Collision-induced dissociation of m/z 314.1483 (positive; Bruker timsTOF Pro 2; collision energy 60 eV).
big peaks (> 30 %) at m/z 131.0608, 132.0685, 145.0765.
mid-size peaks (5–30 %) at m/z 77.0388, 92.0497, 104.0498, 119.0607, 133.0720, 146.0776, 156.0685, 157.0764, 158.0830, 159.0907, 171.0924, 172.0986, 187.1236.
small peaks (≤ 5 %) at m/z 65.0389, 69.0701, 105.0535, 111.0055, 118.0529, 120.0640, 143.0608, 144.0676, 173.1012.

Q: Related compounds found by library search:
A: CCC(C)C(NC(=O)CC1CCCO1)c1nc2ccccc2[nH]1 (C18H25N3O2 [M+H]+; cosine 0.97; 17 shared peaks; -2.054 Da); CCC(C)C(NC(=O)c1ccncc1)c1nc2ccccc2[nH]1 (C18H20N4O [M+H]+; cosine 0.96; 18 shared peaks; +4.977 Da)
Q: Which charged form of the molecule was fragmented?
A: [M+H]+
Q: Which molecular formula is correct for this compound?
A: C15H18F3N3O
Q: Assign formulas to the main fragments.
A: 172.0986 C11H12N2+; 157.0764 C10H9N2+; 132.0685 C8H8N2+; 131.0608 C8H7N2+; 119.0607 C7H7N2+
Q: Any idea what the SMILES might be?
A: FC(F)(F)CC(=O)NC(c1nc2ccccc2[nH]1)C(C)CC
